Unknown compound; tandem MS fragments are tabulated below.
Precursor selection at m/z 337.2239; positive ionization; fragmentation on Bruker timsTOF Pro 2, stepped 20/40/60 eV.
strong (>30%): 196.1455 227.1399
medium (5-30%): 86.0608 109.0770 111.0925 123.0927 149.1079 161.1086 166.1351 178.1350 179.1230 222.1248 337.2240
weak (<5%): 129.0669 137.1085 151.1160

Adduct [M+H]+ -> M = 337.2239 - 1.0073 = 336.2166 Da
19 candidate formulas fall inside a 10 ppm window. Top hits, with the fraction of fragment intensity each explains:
C17H28N4O3 +1.4 ppm, 96%
C11H29N8O2P +4.5 ppm, 85%
C10H25FN10O2 +6.0 ppm, 85%
Fragment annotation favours C17H28N4O3, with a +1.4 ppm error and RDBE of 6.
Fragment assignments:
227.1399 C11H19N2O3+, loss of C6H10N2
196.1455 C10H18N3O+, loss of C7H11NO2
178.1350 C10H16N3+, loss of C7H13NO3
166.1351 C9H16N3+, loss of C8H13NO3
123.0927 C7H11N2+, loss of C10H18N2O3
For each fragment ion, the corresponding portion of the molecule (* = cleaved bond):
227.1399 *C1OCCC1NC(=O)NC(C)C1CCOC1
196.1455 *NC1CCOC1c1c(C)nn(C)c1C
123.0927 *C(*)c1c(C)nn(C)c1C
Output: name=1-[1-(oxolan-3-yl)ethyl]-3-[(2R,3S)-2-(1,3,5-trimethyl-1H-pyrazol-4-yl)oxolan-3-yl]urea; formula=C17H28N4O3; smiles=Cc1nn(C)c(C)c1C1OCCC1NC(=O)NC(C)C1CCOC1
